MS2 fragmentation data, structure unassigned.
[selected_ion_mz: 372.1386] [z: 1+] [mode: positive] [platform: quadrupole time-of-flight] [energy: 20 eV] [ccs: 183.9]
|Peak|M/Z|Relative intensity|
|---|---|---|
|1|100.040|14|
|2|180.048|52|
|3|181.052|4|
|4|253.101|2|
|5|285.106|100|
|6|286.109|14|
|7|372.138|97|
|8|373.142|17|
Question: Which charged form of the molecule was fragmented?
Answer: [M+H]+
Question: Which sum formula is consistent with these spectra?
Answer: C19H21N3O3S
Question: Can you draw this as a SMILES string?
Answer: Cc1nc(CC2CC2)sc1C(=O)Nc1ccc(CN2CCOC2=O)cc1
